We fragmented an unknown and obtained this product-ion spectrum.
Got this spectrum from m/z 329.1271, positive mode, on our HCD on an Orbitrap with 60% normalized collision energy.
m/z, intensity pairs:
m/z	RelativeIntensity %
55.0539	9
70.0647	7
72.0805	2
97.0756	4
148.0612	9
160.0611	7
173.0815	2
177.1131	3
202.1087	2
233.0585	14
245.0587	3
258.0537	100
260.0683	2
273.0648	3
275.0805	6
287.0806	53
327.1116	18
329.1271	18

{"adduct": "[M+H]+", "neutral_mass": "328.1203", "precursor_ion": "C16H18ClN6+", "fragments": "287.0806 C13H12ClN6+, 275.0805 C12H12ClN6+, 258.0537 C12H9ClN5+, 160.0611 C7H6N5+, 148.0612 C6H6N5+, 70.0647 C4H8N+, 55.0539 C4H7+", "neutral_losses": "C4H9N (pyrrolidine) to 258.0537", "diagnostic_ions": "70.0647 = pyrrolinium (proline/pyrrolidine immonium)", "formula": "C16H17ClN6", "rdbe": "11", "groups": "aniline nitrogen, benzene ring, pyrrolidine, pyrazole, pyrimidine, aryl chloride", "smiles": "c1ccc(Nc2nc(N3CCCC3)nc3c2cnn3C)cc1Cl"}
